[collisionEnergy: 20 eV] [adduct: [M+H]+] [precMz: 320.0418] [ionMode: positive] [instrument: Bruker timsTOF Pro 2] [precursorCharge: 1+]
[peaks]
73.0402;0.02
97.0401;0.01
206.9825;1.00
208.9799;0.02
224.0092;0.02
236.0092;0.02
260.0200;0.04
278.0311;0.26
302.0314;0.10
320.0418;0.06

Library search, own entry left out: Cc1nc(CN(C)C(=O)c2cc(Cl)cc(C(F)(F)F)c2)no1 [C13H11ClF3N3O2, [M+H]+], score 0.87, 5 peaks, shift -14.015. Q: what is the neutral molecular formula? C12H9ClF3N3O2. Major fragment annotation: 302.0314 C12H8ClF3N3O+, 278.0311 C10H8ClF3N3O+, 206.9825 C8H3ClF3O+. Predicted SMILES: Cc1nc(CNC(=O)c2cc(Cl)cc(C(F)(F)F)c2)no1.
